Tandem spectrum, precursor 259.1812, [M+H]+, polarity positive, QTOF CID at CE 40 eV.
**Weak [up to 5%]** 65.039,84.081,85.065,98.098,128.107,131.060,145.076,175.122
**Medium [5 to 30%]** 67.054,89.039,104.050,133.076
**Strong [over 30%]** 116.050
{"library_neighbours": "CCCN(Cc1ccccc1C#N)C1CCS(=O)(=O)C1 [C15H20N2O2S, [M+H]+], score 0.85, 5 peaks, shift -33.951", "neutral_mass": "258.1732", "formula": "C16H22N2O", "precursor_ion": "C16H23N2O+", "fragments": "116.050 C8H6N+; 104.050 C7H6N+; 89.039 C7H5+", "groups": "tertiary amine; nitrile; benzene ring", "smiles": "CC(C)N(Cc1ccc(C#N)cc1)C1CCOCC1"}
